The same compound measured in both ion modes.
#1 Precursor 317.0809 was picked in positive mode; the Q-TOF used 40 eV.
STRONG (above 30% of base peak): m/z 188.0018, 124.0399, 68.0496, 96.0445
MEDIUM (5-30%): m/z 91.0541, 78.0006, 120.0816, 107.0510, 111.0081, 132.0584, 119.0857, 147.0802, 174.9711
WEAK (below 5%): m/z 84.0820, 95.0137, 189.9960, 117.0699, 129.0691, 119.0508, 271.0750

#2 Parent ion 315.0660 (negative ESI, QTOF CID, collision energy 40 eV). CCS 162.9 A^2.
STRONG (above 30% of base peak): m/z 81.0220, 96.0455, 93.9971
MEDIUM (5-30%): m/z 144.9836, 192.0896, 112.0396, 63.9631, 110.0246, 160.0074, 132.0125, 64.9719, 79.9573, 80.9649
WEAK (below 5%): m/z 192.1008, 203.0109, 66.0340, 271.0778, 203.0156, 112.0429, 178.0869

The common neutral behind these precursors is 316.0736 from 317.0809 as [M+H]+; 316.0733 from 315.0660 as [M-H]-.
1. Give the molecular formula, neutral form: C12H16N2O6S
2. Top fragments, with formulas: from the [M-H]- precursor, 144.9836 C4H3NO3S-; 112.0396 C5H6NO2-; 96.0455 C5H6NO-; 93.9971 CH4NO2S-; 81.0220 C4H3NO-
3. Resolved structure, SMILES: CNS(=O)(=O)c1ccc(C(=O)N2CCC(C)(C(=O)O)C2)o1
